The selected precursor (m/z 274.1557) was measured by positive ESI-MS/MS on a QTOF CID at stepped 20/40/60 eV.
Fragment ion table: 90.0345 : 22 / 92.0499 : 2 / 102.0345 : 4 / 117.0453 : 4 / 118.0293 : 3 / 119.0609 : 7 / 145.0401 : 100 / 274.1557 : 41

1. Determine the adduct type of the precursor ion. [M+H]+
2. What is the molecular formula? C15H19N3O2
3. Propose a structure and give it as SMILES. CC(C)(C)C(C)NC(=O)C(=O)Nc1ccc(C#N)cc1
